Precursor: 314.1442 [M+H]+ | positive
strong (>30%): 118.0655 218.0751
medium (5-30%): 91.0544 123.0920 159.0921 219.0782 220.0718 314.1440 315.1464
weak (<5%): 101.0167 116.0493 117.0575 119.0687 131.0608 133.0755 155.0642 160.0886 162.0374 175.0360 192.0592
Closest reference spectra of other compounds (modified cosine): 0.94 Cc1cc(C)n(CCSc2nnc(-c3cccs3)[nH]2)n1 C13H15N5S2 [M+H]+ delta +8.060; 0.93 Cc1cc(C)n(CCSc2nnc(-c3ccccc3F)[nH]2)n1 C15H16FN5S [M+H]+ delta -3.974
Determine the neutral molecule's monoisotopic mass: 313.1361
Empirical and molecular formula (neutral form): C16H19N5S
What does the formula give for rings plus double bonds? 10
Moieties: thioether; benzene ring; pyrazole
Can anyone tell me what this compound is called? 3-{[2-(3,5-dimethyl-1H-pyrazol-1-yl)ethyl]sulfanyl}-5-(4-methylphenyl)-4H-1,2,4-triazole
2D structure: Cc1ccc(-c2nnc(SCCn3nc(C)cc3C)[nH]2)cc1
Instrument: Bruker timsTOF Pro 2
Which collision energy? 20/40/60 eV combined
CCS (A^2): 174.7
